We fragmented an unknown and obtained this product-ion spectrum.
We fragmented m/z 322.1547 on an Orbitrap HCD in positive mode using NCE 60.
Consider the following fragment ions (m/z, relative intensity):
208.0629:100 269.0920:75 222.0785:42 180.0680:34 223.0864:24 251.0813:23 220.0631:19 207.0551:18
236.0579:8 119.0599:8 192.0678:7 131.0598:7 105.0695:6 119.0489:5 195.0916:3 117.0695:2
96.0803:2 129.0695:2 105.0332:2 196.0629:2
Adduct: [M+H]+. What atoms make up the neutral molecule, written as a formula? C19H19N3O2. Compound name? 1-[3-(4-METHOXYPHENYL)IMIDAZO[1,2-A]PYRIDINE-2-CARBONYL]PYRROLIDINE. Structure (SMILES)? COc1ccc(-c2c(C(=O)N3CCCC3)nc3ccccn23)cc1.
